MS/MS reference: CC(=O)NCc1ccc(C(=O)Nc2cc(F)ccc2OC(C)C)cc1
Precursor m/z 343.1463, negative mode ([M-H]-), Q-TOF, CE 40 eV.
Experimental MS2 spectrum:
152.015  100 (C7H3FNO2-) / 301.102  7 (C16H14FN2O3-) / 283.090  7 (C16H12FN2O2-) / 300.091  3 (C16H13FN2O3-) / 299.083  3
CCS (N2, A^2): 190.3
